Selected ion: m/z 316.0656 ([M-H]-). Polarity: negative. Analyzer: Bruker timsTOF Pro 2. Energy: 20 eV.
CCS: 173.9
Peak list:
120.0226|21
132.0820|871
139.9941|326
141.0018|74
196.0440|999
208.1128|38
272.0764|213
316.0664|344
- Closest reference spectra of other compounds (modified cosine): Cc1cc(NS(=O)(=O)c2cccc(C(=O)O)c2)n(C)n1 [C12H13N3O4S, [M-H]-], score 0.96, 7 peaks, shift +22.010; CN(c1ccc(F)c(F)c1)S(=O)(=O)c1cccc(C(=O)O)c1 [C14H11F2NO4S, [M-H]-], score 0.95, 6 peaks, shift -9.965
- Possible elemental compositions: C10H14F3NO7 (+2.0 ppm), C16H15NO4S (+2.2 ppm), C13H14ClF2N3O2 (-4.4 ppm), C14H12FN5OS (-5.6 ppm), C9H12FN7O3S (+7.1 ppm); 58 CHNOPSFCl formulas within 10 ppm
- What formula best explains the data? C16H15NO4S
- What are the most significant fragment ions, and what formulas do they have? 272.0764 C15H14NO2S-, 196.0440 C9H10NO2S-, 141.0018 C6H5O2S-, 139.9941 C6H4O2S-, 132.0820 C9H10N-
- Total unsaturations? 10
- Output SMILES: C=CCN(c1ccccc1)S(=O)(=O)c1cccc(C(=O)O)c1
